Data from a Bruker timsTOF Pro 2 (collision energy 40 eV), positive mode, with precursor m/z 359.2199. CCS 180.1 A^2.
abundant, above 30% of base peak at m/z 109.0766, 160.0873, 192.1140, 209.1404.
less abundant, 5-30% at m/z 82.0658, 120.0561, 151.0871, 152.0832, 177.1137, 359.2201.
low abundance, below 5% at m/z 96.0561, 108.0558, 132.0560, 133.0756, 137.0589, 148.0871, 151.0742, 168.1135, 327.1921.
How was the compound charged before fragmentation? [M+H]+
Annotate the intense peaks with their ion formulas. 209.1404 C10H17N4O+, 192.1140 C10H14N3O+, 177.1137 C9H13N4+, 160.0873 C9H10N3+, 152.0832 C7H10N3O+, 151.0871 C8H11N2O+, 120.0561 C6H6N3+, 109.0766 C6H9N2+
Suggest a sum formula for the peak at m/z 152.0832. C7H10N3O+
What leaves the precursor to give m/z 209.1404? C8H10N2O
What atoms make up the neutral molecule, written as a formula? C18H26N6O2
What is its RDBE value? 9
Identify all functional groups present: amide, methoxy, aniline nitrogen, pyrrolidine, pyrazole, pyrimidine
SMILES: O=C(CCc1cnn(C)c1C)NCC1CC(OC)CN1c1ccncn1
